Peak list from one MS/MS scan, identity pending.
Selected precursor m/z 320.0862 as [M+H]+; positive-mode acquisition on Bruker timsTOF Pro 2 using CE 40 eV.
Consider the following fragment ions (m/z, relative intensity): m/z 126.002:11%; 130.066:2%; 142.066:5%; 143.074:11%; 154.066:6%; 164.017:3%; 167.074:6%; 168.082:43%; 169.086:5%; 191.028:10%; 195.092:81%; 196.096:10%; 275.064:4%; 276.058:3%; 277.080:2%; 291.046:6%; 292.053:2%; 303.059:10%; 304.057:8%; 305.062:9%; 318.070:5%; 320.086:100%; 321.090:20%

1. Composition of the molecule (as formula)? C18H13N3OS
2. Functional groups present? benzene ring; pyridine; thiophene; pyrimidine
3. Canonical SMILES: CC(=Cc1ccc2cnccc2c1)c1nc2sccc2c(=O)[nH]1
